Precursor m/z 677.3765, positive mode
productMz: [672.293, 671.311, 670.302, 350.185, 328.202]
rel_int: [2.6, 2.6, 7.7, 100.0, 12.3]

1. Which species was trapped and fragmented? [2M+Na]+
2. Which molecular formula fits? C19H25N3O2
3. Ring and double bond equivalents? 9
4. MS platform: Bruker timsTOF Pro 2
5. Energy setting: 20 eV
6. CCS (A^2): 277.7
